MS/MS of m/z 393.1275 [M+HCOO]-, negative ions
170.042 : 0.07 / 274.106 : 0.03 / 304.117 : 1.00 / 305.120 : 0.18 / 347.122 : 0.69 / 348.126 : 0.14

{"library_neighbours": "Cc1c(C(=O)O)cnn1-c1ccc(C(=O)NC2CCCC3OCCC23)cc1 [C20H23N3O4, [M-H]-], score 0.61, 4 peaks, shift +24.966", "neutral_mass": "348.1285", "formula": "C18H18F2N2O3", "fragments": "347.122 C18H17F2N2O3-, 304.117 C17H16F2NO2-, 170.042 C8H6F2NO-", "smiles": "c12cc(F)cc(F)c1C(NC(=O)NC(CO)Cc1ccccc1)CO2", "instrument": "Bruker timsTOF Pro 2", "collision_energy": "20 eV", "ccs": "191.9"}
